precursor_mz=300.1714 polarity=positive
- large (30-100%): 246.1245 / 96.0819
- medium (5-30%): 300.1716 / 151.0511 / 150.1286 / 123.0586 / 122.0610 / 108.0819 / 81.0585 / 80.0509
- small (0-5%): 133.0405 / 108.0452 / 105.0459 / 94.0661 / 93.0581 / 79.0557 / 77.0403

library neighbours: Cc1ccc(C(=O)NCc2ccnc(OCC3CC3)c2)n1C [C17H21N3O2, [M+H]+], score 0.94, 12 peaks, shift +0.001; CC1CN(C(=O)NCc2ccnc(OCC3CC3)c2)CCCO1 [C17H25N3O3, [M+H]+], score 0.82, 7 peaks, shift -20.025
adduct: [M+H]+
formula: C17H21N3O2
precursor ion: C17H22N3O2+
fragments: 246.1245 C13H16N3O2+, 122.0610 C7H8NO+, 96.0819 C6H10N+
groups: amide; pyridine
smiles: Cc1ccn(C)c1C(=O)NCc1ccnc(OCC2CC2)c1
instrument: Bruker timsTOF Pro 2
collision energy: 20/40/60 eV combined
ccs: 175.3
